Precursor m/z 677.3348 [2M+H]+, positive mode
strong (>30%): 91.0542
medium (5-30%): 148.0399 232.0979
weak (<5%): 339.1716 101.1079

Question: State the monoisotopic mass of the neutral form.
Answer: 338.1630
Question: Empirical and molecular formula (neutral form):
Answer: C20H22N2O3
Question: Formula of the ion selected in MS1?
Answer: C40H45N4O6+
Question: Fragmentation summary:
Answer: 232.0979 C13H14NO3+; 148.0399 C8H6NO2+; 91.0542 C7H7+
Question: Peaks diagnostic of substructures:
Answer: 91.0542 = benzyl/tropylium
Question: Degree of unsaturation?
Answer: 11
Question: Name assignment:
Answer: 4-{3-[(benzyloxy)methyl]pyrrolidine-1-carbonyl}benzamide
Question: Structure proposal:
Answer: NC(=O)c1ccc(C(=O)N2CCC(COCc3ccccc3)C2)cc1
Question: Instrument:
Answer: Bruker timsTOF Pro 2
Question: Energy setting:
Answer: 60 eV
Question: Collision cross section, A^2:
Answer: 255.9
